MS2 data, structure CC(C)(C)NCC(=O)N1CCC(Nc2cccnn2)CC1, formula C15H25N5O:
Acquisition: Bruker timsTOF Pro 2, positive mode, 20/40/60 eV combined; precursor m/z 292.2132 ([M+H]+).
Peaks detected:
m/z, height, label
82.065, 49, C5H8N+
84.081, 245, C5H10N+
96.056, 251, C4H6N3+
108.056, 32, C5H6N3+
123.092, 22, C7H11N2+
136.052, 96, 
148.087, 20, C8H10N3+
162.103, 49, C9H12N3+
179.130, 395, C9H15N4+
236.151, 1000, C11H18N5O+
292.214, 464, C15H26N5O+
Ion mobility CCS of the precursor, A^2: 165.2
